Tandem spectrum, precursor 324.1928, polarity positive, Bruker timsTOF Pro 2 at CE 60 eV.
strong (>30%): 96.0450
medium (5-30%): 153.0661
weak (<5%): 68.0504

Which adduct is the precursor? [M+H]+. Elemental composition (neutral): C16H25N3O4. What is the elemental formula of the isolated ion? C16H26N3O4+. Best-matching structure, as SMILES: Cn1cc(CN2CCOCC3(CCOCC3)C2)c(=O)n(C)c1=O.
